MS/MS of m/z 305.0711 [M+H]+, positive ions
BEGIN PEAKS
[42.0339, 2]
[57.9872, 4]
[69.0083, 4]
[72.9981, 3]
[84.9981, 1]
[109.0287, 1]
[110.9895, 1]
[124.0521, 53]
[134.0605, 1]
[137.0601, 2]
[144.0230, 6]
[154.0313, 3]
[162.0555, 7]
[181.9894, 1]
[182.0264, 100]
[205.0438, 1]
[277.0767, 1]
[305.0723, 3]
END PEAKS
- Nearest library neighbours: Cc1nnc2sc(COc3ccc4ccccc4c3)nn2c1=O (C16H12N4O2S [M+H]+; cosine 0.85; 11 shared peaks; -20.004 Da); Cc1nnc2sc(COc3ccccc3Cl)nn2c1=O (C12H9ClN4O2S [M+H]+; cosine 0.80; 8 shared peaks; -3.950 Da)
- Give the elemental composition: C13H12N4O3S
- Fragmentation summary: 124.0521 C7H8O2+
- Report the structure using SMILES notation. COc1ccc(OCc2nn3c(=O)c(C)nnc3s2)cc1
- Instrument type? Orbitrap ID-X
- Collision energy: NCE 30
